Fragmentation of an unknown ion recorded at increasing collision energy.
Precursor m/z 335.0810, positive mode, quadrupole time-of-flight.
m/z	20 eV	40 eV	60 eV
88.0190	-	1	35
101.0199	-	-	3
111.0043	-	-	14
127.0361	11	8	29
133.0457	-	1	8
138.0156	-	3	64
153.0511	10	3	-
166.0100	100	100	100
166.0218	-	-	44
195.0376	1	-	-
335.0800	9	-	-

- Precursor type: [M+H]+
- Dominant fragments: 166.0100 C8H2F2NO+; 111.0043 C6HF2+
- Which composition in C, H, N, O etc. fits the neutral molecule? C17H10F4N2O
- Inferred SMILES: N#Cc1cc(F)c(C(=O)NC2CC2c2c(F)cccc2F)c(F)c1
